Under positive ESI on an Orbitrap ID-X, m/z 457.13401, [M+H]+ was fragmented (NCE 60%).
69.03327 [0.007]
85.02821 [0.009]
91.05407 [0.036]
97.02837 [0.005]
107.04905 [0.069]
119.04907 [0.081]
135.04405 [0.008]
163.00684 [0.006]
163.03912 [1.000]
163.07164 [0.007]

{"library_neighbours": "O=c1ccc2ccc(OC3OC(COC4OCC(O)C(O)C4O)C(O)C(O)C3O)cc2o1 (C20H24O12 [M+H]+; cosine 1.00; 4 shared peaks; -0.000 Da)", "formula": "C20H24O12", "precursor_ion": "C20H25O12+", "class": "Coumarins and derivatives / Coumarin glycosides", "np_class": "Shikimates and Phenylpropanoids; Coumarins; Simple coumarins", "smiles": "O(CC1OC(Oc2ccc3ccc(=O)oc3c2)C(O)C(O)C1O)C1OCC(O)(CO)C1O", "name": "apiosylskimmin", "reported_from": "Phlojodicarpus villosus, Angelica pubescens, Angelica decursiva"}
